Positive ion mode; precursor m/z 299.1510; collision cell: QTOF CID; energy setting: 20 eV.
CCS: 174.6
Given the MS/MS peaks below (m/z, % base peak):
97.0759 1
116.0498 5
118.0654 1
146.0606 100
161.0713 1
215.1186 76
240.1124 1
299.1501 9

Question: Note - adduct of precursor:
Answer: [M+H]+
Question: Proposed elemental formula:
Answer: C16H18N4O2
Question: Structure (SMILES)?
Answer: c1cc(C#N)cc(OC)c1CNC1(c2noc(C)n2)CCC1
